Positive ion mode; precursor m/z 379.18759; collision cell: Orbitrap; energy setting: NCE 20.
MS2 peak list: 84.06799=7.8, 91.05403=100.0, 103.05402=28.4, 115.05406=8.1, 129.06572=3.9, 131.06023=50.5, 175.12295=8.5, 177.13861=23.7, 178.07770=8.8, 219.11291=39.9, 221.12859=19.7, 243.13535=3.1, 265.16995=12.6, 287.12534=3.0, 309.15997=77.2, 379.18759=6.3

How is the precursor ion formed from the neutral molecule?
[M+H]+
MONOISOTOPIC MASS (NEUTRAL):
378.1804
Give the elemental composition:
C20H22N6O2
Hallmark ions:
91.05403 = benzyl/tropylium
Please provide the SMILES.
O=C(OCc1ccccc1)N1CCN(C(c2ccccc2)c2nn[nH]n2)CC1
